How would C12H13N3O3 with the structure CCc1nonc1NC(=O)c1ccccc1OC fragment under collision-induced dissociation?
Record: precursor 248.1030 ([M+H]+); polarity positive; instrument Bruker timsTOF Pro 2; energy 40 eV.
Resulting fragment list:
mass <- c(77.039, 79.054, 92.026, 105.034, 120.021, 135.045)
h <- c(281, 30, 108, 29, 33, 1000)
Collision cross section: 149.3
